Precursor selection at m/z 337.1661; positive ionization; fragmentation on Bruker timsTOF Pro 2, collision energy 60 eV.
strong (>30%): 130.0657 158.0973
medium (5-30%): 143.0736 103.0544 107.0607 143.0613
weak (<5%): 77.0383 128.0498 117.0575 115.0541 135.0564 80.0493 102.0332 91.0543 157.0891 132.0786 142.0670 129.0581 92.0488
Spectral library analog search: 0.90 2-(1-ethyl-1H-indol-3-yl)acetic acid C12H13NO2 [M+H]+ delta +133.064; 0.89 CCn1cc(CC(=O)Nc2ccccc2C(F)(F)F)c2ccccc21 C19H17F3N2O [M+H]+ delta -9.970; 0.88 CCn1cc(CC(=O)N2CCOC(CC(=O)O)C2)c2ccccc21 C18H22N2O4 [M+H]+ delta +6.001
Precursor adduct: [M+H]+
What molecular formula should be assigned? C19H20N4O2
What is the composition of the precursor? C19H21N4O2+
Fragmentation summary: 158.0973 C11H12N+, 143.0736 C10H9N+, 130.0657 C9H8N+
Which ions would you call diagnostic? 130.0657 = indolylmethyl (quinolinium), 77.0383 = phenyl
Give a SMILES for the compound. CCn1cc(CC(=O)Nc2ccc(NC(N)=O)cc2)c2ccccc21
